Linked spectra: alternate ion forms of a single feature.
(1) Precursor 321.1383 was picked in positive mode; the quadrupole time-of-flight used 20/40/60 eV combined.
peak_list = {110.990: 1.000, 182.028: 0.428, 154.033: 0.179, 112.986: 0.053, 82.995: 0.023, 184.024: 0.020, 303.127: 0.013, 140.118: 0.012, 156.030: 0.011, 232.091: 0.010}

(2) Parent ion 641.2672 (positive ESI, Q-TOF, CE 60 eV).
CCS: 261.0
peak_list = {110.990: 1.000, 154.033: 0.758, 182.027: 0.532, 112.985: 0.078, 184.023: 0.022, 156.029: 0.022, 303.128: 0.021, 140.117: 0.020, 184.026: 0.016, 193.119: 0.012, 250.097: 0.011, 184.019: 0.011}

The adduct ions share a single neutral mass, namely 320.1310 from 321.1383 as [M+H]+, 320.1300 from 641.2672 as [2M+H]+.
formula: C15H20N4O2S
fragments: from the [M+H]+ precursor, 182.028 C8H8NO2S+, 154.033 C7H8NOS+, 110.990 C5H3OS+
smiles: CN(CC(=O)Nc1cc(C(C)(C)C)n[nH]1)C(=O)c1cccs1
